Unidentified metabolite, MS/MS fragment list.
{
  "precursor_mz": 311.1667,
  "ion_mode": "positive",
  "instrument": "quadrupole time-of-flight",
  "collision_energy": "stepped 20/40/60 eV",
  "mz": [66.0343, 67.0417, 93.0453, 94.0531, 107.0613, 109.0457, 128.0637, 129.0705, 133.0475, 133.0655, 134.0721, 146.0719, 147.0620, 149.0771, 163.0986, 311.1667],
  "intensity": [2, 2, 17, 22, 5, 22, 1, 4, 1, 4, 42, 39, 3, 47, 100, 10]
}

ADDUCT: [M+H]+
FORMULA: C18H19FN4
SMILES: Fc1ccc2c(c1)CCCC2NCCc1nnc2ccccn12
